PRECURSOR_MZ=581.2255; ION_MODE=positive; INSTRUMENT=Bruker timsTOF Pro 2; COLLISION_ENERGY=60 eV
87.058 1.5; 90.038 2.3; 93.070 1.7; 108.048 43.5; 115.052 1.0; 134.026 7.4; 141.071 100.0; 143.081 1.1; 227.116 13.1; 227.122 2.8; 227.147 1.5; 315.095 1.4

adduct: [2M+H]+
formula: C15H18N2O2S
fragments: 141.071 C11H9+, 134.026 C4H8NO2S+, 108.048 C3H10NOS+
rdbe: 8
smiles: CS(=O)CCNC(=O)NCc1ccc2ccccc2c1
